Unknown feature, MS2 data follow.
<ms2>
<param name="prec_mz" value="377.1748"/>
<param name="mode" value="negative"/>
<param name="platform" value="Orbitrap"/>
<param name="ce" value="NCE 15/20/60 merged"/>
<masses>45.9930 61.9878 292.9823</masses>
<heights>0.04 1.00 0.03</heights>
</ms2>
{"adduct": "[M+Cl]-", "formula": "C19H26N4O2", "smiles": "Cc1ccc(NC(=O)C(C)Nc2cnn(CC3CCCO3)c2)cc1C"}
